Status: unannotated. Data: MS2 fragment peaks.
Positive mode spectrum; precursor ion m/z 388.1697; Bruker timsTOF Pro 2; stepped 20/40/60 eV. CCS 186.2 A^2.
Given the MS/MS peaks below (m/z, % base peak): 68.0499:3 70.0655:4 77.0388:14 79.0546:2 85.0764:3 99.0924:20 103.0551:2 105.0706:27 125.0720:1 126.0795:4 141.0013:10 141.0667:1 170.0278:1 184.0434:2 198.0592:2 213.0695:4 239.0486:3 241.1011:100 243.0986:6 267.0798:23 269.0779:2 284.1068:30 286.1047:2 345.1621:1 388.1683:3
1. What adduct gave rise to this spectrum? [M+H]+
2. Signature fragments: 77.0388 = phenyl
3. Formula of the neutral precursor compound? C20H25N3O3S
4. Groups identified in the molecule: sulfonamide, urea, benzene ring
5. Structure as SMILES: CC(NC(=O)N1CCCN(S(=O)(=O)c2ccccc2)CC1)c1ccccc1
